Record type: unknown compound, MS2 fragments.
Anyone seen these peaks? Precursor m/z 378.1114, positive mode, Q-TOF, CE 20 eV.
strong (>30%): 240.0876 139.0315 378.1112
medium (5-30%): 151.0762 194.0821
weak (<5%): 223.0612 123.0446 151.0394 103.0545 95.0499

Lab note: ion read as [M+H]+, so M = 378.1114 - 1.0073 = 377.1041 Da.
123 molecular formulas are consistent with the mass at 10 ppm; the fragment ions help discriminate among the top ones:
C19H16N5O2P -0.1 ppm, 100%
C20H16ClN5O -0.6 ppm, 100%
C19H20ClNO5 +3.0 ppm, 100%
Fragment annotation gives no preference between C19H20ClNO5 and C19H16N5O2P; C19H20ClNO5 is the formula (+3.0 ppm, RDBE 10).
Fragment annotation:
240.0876 C11H14NO5+, loss of C8H7Cl
194.0821 C10H12NO3+, loss of C9H9ClO2
151.0762 C9H11O2+, loss of C10H10ClNO3
139.0315 C8H8Cl+, loss of C11H13NO5
Annotation: CCOc1cc(C(=O)NC(C)c2cccc(Cl)c2)ccc1OCC(=O)O, C19H20ClNO5
